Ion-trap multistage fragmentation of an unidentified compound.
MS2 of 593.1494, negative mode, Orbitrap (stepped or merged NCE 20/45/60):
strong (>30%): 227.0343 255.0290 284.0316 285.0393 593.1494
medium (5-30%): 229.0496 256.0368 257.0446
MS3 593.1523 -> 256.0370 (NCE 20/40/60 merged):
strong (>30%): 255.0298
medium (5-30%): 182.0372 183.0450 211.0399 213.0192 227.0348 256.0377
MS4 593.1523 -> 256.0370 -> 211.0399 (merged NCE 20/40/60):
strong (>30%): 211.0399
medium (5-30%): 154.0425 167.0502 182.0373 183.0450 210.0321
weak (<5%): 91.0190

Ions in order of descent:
C27H29O15- -(C13H21O10)-> C14H8O5- -(CHO2)-> C13H7O3-
{"adduct": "[M-H]-", "formula": "C27H30O15", "class": "Flavonoid glycosides", "name": "Nicotiflorin", "smiles": "c1(-c2oc3cc(O)cc(O)c3c(=O)c2OC2OC(COC3OC(C)C(O)C(O)C3O)C(O)C(O)C2O)ccc(O)cc1"}
